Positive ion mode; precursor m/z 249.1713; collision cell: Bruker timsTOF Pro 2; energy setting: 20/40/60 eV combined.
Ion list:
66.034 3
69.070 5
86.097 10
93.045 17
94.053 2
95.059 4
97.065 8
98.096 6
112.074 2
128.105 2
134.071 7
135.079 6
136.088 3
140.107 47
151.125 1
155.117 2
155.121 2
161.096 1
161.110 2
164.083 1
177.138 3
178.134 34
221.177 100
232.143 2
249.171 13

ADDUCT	[M+H]+
NEUTRAL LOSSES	CO (carbon monoxide) to 221.177
FORMULA	C13H20N4O
NAME	3-methyl-3-propyl-4-[(pyrimidin-5-yl)methyl]piperazin-2-one
SMILES	CCCC1(C)C(=O)NCCN1Cc1cncnc1
